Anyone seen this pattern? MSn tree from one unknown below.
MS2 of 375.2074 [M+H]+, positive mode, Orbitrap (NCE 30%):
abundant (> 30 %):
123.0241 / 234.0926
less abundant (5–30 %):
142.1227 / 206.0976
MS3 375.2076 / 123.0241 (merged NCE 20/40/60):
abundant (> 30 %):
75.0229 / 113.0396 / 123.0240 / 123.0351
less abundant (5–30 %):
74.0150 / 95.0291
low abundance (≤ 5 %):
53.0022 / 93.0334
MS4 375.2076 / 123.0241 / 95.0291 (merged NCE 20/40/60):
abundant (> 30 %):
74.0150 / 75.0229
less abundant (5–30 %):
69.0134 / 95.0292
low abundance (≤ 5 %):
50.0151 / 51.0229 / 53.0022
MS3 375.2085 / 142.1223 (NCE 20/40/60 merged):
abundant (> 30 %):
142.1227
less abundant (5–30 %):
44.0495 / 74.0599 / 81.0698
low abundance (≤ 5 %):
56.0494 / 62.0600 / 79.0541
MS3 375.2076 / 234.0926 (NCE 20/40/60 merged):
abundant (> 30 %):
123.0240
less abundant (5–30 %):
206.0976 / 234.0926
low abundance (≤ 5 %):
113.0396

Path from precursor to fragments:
C21H28FN2O3+, minus C14H24N2O2 gives C7H4FO+, minus CO gives C6H4F+
C21H28FN2O3+, minus C13H12FNO2 gives C8H16NO+
C21H28FN2O3+, minus C8H15NO gives C13H13FNO2+
What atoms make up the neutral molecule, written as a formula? C21H27FN2O3
Putative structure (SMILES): C1CCCC2OCCN(C(=O)C3CCCN(C(=O)c4ccc(F)cc4)C3)C12
So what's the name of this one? 4-[1-(4-fluorobenzoyl)piperidine-3-carbonyl]-octahydro-2H-1,4-benzoxazine
